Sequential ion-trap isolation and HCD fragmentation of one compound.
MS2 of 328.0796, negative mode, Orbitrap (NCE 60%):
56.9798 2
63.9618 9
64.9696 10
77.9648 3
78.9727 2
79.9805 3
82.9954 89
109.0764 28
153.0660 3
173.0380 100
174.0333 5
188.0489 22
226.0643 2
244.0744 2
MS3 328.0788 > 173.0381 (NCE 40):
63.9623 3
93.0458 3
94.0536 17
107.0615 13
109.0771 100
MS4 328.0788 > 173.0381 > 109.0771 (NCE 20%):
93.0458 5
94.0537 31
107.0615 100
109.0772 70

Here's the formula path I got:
C13H18N3O3S2- -(C7H9NOS)-> C6H9N2O2S- -(O2S)-> C6H9N2-
{"adduct": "[M-H]-", "formula": "C13H19N3O3S2", "smiles": "n1c(C)c(S(=O)(=O)NCC(C)(O)c2cccs2)c(C)n1C"}
